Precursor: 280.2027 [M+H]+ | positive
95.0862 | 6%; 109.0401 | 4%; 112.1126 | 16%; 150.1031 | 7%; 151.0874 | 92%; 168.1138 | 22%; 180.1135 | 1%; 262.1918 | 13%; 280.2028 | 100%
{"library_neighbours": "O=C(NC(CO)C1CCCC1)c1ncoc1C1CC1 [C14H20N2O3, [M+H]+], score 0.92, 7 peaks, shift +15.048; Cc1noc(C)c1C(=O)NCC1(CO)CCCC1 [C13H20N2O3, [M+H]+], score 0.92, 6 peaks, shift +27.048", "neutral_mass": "279.1947", "formula": "C15H25N3O2", "fragments": "262.1918 C15H24N3O+, 168.1138 C8H14N3O+, 151.0874 C8H11N2O+, 150.1031 C8H12N3+, 112.1126 C7H14N+, 109.0401 C5H5N2O+, 95.0862 C7H11+", "smiles": "Cc1cc(C(=O)NCC2(CCO)CCC2)nn1C(C)C", "instrument": "Bruker timsTOF Pro 2", "collision_energy": "20 eV", "ccs": "170.5"}
